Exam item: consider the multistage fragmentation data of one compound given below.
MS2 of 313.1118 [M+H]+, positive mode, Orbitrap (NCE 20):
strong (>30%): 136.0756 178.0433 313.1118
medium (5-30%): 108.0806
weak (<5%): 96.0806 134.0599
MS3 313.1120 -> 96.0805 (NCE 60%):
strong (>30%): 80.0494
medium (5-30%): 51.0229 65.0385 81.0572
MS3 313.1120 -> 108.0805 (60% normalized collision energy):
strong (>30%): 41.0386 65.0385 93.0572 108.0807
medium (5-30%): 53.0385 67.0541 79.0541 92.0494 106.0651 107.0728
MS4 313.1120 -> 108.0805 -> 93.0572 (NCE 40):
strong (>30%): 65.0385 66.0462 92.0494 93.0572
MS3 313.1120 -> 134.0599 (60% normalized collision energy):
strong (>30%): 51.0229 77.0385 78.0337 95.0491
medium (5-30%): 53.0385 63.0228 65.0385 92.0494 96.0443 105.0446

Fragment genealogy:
C16H17N4OS+ -(C10H7N3OS)-> C6H10N+
C16H17N4OS+ -(C9H7N3OS)-> C7H10N+ -(CH3)-> C6H7N+
C16H17N4OS+ -(C8H9N3S)-> C8H8NO+
{"formula": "C16H16N4OS", "smiles": "Cc1ccc(C)n1CC(=O)Nc1nc(-c2ccccn2)cs1"}
